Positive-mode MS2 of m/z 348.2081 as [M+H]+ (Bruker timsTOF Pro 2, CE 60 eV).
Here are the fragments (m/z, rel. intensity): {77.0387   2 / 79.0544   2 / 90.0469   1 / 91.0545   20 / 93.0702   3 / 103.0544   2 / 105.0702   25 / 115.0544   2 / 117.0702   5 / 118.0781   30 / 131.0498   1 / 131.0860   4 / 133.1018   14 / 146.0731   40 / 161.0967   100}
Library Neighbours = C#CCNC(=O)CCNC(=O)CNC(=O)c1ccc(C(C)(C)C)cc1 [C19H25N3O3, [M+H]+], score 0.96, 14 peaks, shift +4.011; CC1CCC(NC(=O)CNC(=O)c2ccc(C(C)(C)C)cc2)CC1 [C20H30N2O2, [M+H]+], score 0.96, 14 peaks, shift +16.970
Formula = C22H25N3O
Fragments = 161.0967 C11H13O+; 133.1018 C10H13+; 118.0781 C9H10+; 105.0702 C8H9+; 91.0545 C7H7+
Smiles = CC(C)(C)c1ccc(C(=O)NCc2ccc(Cn3ccnc3)cc2)cc1
